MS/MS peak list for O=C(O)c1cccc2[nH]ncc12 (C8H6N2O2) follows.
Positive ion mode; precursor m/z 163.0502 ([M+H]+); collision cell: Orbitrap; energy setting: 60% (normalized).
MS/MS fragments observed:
intense (>30%) | 65.0384; 90.0337; 92.0494
moderate (5-30%) | 63.0228; 117.0447; 118.0526; 119.0604; 135.0553
faint (<5%) | 80.0493; 81.0333; 91.0416; 108.0443
